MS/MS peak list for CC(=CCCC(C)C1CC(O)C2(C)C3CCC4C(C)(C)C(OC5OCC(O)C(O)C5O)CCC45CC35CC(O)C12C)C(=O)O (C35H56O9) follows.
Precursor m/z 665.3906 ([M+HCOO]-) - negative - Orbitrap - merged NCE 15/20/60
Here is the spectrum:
**above 30% of base peak** 59.0135	101.0241	619.3828
**5-30%** 71.0135	85.0292	86.0006	131.0347	83.0135	73.0292	55.0186
**below 5%** 57.0342	87.0083
